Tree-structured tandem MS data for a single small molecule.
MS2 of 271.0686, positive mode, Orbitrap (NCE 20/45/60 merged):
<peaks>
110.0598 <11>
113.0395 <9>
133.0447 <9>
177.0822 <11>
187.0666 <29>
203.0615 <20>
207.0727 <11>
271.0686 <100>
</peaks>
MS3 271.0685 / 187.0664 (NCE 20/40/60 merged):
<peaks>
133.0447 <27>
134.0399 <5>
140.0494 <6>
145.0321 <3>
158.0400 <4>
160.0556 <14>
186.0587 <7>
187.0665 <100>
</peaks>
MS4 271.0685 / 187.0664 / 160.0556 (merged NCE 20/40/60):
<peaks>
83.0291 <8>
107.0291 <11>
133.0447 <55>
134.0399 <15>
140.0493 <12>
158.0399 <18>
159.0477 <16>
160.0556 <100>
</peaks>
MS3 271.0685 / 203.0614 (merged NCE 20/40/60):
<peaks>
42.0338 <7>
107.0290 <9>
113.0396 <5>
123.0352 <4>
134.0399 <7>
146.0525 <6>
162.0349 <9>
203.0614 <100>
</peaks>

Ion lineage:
C12H10F3N2O2+, minus CH2F2O2 gives C11H8FN2+, minus CHN gives C10H7FN+
C12H10F3N2O2+, minus CH2F2O gives C11H8FN2O+
- By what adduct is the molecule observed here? [M+H]+
- Formula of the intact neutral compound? C12H9F3N2O2
- Proposed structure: OC(=O)c1c(C)nn(-c2cccc(F)c2)c1C(F)F
